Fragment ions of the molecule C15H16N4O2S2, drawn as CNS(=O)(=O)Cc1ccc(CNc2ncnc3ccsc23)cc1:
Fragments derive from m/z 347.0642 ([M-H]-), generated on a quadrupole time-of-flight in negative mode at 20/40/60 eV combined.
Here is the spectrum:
(63.9622 23) O2S-
(64.9703 40) HO2S-
(93.9968 410) CH4NO2S-
(132.0824 21)
(147.9974 90) C6H2N3S-
(149.0058 25) C8H5OS-
(150.0130 108) C6H4N3S-
(196.0438 35) C9H10NO2S-
(252.0602 759) C14H10N3S-
(347.0643 999) C15H15N4O2S2-
CCS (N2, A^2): 184.4
